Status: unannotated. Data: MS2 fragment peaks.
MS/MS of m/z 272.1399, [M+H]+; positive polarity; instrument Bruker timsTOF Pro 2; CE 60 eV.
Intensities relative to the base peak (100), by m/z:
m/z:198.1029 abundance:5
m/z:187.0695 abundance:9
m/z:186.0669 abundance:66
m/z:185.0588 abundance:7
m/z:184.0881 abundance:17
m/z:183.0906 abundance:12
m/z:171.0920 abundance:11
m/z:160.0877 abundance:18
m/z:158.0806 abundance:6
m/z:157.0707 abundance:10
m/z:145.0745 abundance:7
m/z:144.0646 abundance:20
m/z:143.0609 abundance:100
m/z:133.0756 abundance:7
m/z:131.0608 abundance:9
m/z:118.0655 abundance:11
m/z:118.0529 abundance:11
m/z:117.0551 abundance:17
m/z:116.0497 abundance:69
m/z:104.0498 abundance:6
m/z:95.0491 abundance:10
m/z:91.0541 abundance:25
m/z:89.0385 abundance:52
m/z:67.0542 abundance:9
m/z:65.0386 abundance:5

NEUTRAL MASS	271.1321
PRECURSOR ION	C15H18N3O2+
FORMULA	C15H17N3O2
RDBE	9
SMILES	Cc1ccc2ncnc(NC3CCCC3C(=O)O)c2c1
